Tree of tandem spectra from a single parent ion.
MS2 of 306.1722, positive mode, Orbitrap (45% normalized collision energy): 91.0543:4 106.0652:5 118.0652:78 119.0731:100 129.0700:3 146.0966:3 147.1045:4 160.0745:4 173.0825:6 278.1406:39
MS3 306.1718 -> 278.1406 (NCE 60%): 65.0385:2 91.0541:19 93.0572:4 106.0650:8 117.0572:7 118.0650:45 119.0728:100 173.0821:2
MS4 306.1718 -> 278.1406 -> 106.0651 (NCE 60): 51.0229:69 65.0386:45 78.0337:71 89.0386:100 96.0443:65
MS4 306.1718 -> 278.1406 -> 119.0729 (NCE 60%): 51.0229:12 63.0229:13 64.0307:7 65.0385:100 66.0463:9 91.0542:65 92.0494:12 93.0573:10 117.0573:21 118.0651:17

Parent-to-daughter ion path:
C18H20N5+ -(C2H4)-> C16H16N5+ -(C9H8N4)-> C7H8N+
C18H20N5+ -(C2H4)-> C16H16N5+ -(C8H7N4)-> C8H9N+
What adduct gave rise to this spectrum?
[M+H]+
Which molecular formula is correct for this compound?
C18H19N5
Putative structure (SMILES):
c1cc(NCc2ccc(C3CCC3)nc2)cc(-c2ncn[nH]2)c1
